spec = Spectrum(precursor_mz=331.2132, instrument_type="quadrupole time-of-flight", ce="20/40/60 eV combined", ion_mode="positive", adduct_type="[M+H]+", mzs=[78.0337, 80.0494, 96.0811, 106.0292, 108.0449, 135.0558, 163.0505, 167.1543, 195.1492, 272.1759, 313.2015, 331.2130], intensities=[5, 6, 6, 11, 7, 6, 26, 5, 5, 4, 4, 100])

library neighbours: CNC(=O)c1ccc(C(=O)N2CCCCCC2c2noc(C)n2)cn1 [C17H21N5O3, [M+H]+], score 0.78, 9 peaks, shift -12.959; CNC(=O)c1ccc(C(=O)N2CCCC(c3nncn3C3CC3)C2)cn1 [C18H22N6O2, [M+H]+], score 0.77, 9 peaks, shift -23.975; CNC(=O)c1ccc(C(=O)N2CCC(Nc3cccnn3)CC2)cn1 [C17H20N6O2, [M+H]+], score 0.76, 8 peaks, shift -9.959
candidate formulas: C10H28ClFN8O (+0.2 ppm), C18H26N4O2 (+1.1 ppm), C17H30O6 (+5.1 ppm), C14H22N10 (+9.2 ppm); 21 CHNOPSFCl formulas within 10 ppm
formula: C18H26N4O2
name: N-methyl-5-[3-(1-methylpiperidin-4-yl)pyrrolidine-1-carbonyl]pyridine-2-carboxamide
smiles: CNC(=O)c1ccc(C(=O)N2CCC(C3CCN(C)CC3)C2)cn1
